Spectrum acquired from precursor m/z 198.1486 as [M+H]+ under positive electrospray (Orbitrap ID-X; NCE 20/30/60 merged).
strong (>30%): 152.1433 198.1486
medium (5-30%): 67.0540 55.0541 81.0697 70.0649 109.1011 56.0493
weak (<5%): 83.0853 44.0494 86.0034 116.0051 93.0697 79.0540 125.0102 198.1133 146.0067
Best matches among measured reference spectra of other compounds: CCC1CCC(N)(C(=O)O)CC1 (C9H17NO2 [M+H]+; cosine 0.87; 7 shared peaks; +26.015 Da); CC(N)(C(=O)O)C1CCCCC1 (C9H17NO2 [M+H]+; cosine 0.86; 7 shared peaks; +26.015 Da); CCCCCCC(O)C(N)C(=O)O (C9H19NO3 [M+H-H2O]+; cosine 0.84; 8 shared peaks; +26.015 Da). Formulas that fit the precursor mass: C11H19NO2 (-1.3 ppm). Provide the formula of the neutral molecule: C11H19NO2. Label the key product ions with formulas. 152.1433 C10H18N+, 81.0697 C6H9+, 70.0649 C4H8N+, 67.0540 C5H7+, 55.0541 C4H7+. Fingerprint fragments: 70.0649 = pyrrolinium (proline/pyrrolidine immonium). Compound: trans-4-Cyclohexyl-L-proline. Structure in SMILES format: O=C(O)C1CC(C2CCCCC2)CN1.
